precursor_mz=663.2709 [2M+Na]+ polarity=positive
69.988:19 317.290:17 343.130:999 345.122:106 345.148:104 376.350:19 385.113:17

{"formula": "C16H21ClN4O", "instrument": "Bruker timsTOF Pro 2", "collision_energy": "60 eV", "ccs": "250.3"}
